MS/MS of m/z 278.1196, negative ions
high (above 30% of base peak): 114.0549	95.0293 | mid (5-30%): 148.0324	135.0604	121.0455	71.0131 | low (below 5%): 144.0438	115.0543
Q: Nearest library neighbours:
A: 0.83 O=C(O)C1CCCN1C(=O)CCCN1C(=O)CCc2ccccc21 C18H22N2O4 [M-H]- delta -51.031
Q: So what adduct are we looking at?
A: [M-H]-
Q: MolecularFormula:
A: C15H18FNO3
Q: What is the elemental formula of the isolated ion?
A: C15H17FNO3-
Q: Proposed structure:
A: CC(CC(=O)NC1CC(C(=O)O)C1)c1ccc(F)cc1
Q: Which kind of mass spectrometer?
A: Bruker timsTOF Pro 2
Q: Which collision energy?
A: 60 eV
Q: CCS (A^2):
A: 186.0
